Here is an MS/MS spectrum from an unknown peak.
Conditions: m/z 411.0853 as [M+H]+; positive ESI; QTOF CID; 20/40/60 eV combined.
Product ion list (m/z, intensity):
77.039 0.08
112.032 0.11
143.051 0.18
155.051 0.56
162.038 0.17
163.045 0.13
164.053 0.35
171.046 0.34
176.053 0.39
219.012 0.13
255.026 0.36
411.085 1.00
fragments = 176.053 C10H10NS+; 164.053 C9H10NS+; 162.038 C9H8NS+; 155.051 C8H8FO2+; 143.051 C7H8FO2+
formula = C18H19FN2O4S2
rdbe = 10
smiles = COc1cc(F)c(S(=O)(=O)NCC(C)c2nc3ccccc3s2)cc1OC
